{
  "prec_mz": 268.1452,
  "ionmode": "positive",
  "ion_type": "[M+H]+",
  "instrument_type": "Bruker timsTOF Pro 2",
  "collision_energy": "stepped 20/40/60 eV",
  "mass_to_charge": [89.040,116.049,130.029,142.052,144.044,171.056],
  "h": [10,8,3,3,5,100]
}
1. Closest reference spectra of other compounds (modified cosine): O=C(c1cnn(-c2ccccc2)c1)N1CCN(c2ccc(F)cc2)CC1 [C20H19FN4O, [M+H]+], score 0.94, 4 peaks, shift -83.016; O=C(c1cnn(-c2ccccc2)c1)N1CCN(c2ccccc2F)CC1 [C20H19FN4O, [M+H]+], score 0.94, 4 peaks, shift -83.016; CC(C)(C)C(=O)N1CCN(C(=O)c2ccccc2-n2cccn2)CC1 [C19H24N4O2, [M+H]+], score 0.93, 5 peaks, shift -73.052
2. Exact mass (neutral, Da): 267.1372
3. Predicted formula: C16H17N3O
4. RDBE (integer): 10
5. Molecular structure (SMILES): O=C(c1ccccc1-n1cccn1)N1C2CCC1CC2
